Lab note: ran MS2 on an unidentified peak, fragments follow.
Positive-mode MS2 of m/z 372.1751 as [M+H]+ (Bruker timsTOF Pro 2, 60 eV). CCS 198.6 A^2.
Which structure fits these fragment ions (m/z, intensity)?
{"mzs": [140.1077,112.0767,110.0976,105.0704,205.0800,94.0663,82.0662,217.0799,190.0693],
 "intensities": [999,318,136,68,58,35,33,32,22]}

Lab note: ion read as [M+H]+, so M = 372.1751 - 1.0073 = 371.1678 Da.
Accurate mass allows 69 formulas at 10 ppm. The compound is C20H25N3O2S (+2.9 ppm, 10 rings plus double bonds).
Interpreting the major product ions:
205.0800 C11H13N2S+, loss of C9H13NO2
140.1077 C8H14NO+, loss of C12H12N2OS
112.0767 C6H10NO+, loss of C14H16N2OS
110.0976 C7H12N+, loss of C13H14N2O2S
105.0704 C8H9+, loss of C12H17N3O2S
Here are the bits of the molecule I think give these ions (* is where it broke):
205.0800 *Nc1ncc(Cc2cccc(C)c2)s1
140.1077 *CN1CCOC2(CCC2)C1
105.0704 *Cc1cccc(C)c1
Structure: Cc1cccc(Cc2cnc(NC(=O)CN3CCOC4(CCC4)C3)s2)c1 (C20H25N3O2S).
